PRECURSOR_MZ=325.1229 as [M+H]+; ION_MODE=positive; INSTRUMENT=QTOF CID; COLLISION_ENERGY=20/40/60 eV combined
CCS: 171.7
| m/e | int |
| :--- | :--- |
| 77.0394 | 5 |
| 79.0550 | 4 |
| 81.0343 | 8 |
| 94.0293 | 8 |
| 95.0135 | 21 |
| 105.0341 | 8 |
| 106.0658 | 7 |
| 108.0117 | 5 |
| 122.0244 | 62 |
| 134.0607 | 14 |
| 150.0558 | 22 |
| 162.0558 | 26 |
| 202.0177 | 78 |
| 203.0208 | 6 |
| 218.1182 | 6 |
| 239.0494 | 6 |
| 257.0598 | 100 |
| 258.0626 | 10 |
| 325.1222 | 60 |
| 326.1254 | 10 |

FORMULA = C15H20N2O4S
GROUPS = amide; sulfonamide; furan; alkyne
SMILES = C#CCN(C(=O)c1ccc(CNS(C)(=O)=O)o1)C1CCCC1
NAME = N-cyclopentyl-5-(methanesulfonamidomethyl)-N-(prop-2-yn-1-yl)furan-2-carboxamide
